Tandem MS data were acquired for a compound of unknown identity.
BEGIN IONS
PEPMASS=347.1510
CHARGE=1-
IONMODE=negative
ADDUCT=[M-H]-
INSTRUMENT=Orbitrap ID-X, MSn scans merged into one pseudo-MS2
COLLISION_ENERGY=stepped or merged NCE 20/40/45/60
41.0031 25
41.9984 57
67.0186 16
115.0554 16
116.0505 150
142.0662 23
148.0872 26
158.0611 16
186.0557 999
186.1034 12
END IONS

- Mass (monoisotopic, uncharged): 348.1586
- Which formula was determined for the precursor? C20H19N4O2-
- Give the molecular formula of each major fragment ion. 186.0557 C11H8NO2-; 116.0505 C8H6N-; 41.9984 CNO-
- m/z 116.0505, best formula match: C8H6N-
- From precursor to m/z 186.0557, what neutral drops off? C9H11N3
- Do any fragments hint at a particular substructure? 41.9984 = cyanate
- Which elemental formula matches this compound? C20H20N4O2
- Anyone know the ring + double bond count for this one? 13
- Structural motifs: imide; benzene ring; pyrrolidine; pyrimidine
- What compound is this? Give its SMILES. Cc1cc(N2CC3C(=O)N(c4ccccc4)C(=O)C3C2)nc(C2CC2)n1
